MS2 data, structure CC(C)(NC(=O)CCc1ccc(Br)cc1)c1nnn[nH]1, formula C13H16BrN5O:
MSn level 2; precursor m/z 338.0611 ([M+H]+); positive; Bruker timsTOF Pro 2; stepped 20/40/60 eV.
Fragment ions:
83.061 19
104.063 28 C8H8+
111.067 83 C4H7N4+
128.094 100 C4H10N5+
168.965 78 C7H6Br+
182.981 64 C8H8Br+
228.002 44 C9H11BrNO+
338.062 18 C13H17BrN5O+
Collision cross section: 165.8
